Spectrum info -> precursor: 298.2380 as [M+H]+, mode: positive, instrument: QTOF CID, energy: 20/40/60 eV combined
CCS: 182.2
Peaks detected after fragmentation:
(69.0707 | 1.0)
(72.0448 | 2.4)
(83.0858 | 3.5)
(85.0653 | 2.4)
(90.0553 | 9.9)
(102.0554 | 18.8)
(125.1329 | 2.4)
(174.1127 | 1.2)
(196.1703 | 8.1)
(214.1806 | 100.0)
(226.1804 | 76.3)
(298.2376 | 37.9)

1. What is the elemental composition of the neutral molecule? C17H31NO3
2. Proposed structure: CC1CCCC(C(C)NC(=O)CCOC2CCOCC2)C1
